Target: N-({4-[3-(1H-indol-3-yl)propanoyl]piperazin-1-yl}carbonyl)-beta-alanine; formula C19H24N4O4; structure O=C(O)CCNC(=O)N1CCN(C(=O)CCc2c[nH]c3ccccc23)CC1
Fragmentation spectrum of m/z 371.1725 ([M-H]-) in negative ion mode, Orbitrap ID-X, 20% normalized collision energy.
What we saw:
STRONG (>30%): 41.9979 114.0186 371.1701
MEDIUM (5-30%): 71.0131 256.1436 299.1491
